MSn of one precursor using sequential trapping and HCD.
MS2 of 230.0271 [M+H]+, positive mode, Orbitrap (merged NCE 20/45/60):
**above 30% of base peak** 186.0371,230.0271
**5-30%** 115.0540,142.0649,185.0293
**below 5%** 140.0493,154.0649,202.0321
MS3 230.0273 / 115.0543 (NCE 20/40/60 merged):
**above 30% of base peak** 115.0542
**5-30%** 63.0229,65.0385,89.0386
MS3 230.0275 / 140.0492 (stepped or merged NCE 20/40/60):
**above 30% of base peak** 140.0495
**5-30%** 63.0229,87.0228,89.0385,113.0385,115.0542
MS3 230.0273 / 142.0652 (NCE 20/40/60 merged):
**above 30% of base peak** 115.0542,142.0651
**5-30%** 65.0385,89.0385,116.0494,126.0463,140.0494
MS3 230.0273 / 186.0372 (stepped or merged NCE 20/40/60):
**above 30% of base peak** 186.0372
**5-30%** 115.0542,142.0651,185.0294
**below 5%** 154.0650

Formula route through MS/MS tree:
C12H8NO2S+, minus CO2 gives C11H8NS+
1. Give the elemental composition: C12H7NO2S
2. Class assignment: Organoheterocyclic compounds / Quinolines and derivatives
3. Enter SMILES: O=C(O)c1cc2cc3ccccc3nc2s1
4. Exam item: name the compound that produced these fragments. Thieno[2,3-b]quinoline-2-carboxylic acid
